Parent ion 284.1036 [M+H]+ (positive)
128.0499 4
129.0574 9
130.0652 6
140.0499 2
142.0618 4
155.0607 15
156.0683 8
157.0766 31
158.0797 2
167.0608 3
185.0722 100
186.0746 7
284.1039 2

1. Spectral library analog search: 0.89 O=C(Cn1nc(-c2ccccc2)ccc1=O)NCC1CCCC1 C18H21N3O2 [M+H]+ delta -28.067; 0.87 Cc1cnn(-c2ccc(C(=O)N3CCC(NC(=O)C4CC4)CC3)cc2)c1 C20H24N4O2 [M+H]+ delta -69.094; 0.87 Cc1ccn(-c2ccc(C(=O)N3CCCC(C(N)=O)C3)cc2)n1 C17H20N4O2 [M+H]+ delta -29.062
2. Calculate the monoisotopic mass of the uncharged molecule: 283.0957
3. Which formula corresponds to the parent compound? C15H13N3O3
4. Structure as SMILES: Cc1cc(OCC(=O)Nc2cccc3cccnc23)no1
5. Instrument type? Bruker timsTOF Pro 2
6. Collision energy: stepped 20/40/60 eV
7. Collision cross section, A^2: 161.0
